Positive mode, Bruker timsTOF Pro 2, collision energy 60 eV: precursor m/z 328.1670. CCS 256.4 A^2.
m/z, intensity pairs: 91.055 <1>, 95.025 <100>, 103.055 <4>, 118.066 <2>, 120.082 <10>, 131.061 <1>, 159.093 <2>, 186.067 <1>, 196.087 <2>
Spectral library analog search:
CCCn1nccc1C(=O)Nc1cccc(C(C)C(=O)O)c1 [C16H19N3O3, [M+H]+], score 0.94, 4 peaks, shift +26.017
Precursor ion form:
[M+H]+
Enter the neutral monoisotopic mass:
327.1583
Which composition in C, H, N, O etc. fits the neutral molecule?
C18H21N3O3
Fragmentation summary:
120.082 C8H10N+, 103.055 C8H7+, 95.025 C4H3N2O+
Give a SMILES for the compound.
CC(C(=O)O)c1cccc(NC(=O)c2ccnn2C2CCCC2)c1
